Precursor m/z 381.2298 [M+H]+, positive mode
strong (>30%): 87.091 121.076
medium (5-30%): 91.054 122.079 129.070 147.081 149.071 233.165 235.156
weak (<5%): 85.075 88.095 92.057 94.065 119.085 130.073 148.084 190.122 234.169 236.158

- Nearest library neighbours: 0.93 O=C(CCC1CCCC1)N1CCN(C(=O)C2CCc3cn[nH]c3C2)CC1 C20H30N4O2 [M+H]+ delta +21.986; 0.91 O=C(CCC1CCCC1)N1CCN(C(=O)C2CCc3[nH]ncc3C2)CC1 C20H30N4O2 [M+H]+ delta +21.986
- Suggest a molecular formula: C22H28N4O2
- Structurally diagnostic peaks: 91.054 = benzyl/tropylium
- Compound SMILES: O=C(CCCc1ccccc1)N1CCN(C(=O)C2CCc3cn[nH]c3C2)CC1
- Instrument: Bruker timsTOF Pro 2
- Which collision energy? 40 eV
- Collision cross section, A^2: 182.3
